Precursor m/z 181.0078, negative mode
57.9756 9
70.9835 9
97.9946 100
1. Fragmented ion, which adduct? [M-H]-
2. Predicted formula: C7H6N2O2S
3. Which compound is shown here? 3-Methylimidazo[2,1-b]thiazole-2-carboxylic acid
4. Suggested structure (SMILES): c1(C)c(C(=O)O)sc2nccn12
5. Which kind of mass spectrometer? Orbitrap ID-X
6. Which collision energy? 60% (normalized)
